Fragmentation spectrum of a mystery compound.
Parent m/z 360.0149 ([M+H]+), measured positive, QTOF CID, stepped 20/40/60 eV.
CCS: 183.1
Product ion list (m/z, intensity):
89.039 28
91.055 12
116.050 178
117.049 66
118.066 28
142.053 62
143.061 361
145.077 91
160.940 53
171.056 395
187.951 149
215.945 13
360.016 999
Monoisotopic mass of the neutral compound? 359.0070. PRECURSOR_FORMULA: C16H12BrFN3O+. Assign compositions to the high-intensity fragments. 187.951 C6H4BrFN+, 171.056 C10H7N2O+, 145.077 C9H9N2+, 143.061 C9H7N2+. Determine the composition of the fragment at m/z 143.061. C9H7N2+. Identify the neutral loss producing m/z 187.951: C10H8N2O. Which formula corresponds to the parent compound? C16H11BrFN3O. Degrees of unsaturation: 12. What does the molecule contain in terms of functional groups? amide; benzene ring; pyrazole; aryl fluoride; aryl bromide. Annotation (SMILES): O=C(Nc1ccc(Br)cc1F)c1cccc(-n2cccn2)c1.
